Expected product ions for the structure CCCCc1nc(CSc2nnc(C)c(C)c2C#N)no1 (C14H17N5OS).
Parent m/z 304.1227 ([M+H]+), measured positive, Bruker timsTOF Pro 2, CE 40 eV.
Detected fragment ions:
LARGE (30-100%): 166.0440, 178.0439, 220.0656
MEDIUM (5-30%): 84.0806, 134.0718, 149.0826, 151.0331, 176.0284, 180.0445, 187.0856, 203.0387, 222.0623
